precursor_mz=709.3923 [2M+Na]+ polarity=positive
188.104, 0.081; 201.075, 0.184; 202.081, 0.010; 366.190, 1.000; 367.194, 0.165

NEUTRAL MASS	343.2008
FORMULA	C18H25N5O2
FRAGMENTS	366.190 C18H25N5NaO2+, 201.075 C8H10N4NaO+, 188.104 C10H15NNaO+
SMILES	COc1cccc(CC(C)NC(=O)NC2CCCn3nc(C)nc32)c1
INSTRUMENT	Bruker timsTOF Pro 2
COLLISION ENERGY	60 eV
CCS	255.1
